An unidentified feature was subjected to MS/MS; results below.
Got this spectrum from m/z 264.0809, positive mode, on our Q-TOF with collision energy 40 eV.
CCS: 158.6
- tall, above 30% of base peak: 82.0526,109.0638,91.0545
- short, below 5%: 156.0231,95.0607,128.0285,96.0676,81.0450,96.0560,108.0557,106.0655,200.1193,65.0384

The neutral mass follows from [M+H]+ as 264.0809 - 1.0073 = 263.0736 Da.
formula_candidates=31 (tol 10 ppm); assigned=C12H13N3O2S; error=+2.9 ppm; rdbe=8
Here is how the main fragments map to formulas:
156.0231 C5H6N3OS+, loss of C7H8O
128.0285 C4H6N3S+, loss of C8H8O2
95.0607 C5H7N2+, loss of C7H7NO2S
91.0545 C7H7+, loss of C5H7N3O2S; benzyl/tropylium
Parts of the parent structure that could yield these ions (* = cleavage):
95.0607 *c1ccc(N)nc1
91.0545 *Cc1ccccc1
Confirmed: Nc1ccc(NS(=O)(=O)Cc2ccccc2)cn1 (C12H13N3O2S).
Isomers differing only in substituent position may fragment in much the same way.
